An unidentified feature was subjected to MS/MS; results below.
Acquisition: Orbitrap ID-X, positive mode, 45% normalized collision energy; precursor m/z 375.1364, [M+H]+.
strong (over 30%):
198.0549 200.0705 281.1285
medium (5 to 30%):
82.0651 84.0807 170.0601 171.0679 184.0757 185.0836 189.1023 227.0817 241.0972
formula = C19H22N2O4S
smiles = CCS(=O)(=O)C1CCN(C(=O)c2cnccc2Oc2ccccc2)CC1
